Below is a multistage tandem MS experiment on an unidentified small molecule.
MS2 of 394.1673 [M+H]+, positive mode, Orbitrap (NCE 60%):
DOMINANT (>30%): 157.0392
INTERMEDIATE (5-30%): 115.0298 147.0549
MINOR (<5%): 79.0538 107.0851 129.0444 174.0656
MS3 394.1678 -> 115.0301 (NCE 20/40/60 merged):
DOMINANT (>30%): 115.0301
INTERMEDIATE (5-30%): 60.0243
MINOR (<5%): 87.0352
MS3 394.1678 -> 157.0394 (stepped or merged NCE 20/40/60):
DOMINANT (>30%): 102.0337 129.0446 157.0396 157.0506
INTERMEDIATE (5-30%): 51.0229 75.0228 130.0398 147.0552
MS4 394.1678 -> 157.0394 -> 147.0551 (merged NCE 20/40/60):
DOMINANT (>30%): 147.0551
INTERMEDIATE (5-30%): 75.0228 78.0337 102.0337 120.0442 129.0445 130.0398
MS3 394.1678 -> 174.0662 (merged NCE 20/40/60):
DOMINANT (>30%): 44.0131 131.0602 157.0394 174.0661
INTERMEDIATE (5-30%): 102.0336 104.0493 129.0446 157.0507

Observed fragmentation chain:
C21H21FN5O2+ -(C17H17N3O)-> C4H4FN2O+
C21H21FN5O2+ -(C12H16FN3O)-> C9H5N2O+
C21H21FN5O2+ -(C12H13FN2O)-> C9H8N3O+
formula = C21H20FN5O2
smiles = O=C(c1ccc2nccnc2c1)N1CC2CCCC2(COc2ncc(F)cn2)C1
